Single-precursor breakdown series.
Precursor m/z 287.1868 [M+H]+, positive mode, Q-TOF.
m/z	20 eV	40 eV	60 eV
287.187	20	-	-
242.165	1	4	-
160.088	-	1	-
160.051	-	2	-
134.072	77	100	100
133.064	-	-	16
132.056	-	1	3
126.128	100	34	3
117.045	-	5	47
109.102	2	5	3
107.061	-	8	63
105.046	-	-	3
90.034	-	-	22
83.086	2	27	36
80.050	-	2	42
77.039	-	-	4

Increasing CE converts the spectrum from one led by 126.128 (C8H16N+) to one led by 134.072 (C7H8N3+).
1. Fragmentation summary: 134.072 C7H8N3+; 133.064 C9H9O+; 126.128 C8H16N+; 117.045 C7H5N2+; 107.061 C6H7N2+; 83.086 C6H11+; 80.050 C5H6N+
2. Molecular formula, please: C16H22N4O
3. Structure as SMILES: NC(CC1CCCCC1)C(=O)Nc1ccc2c[nH]nc2c1
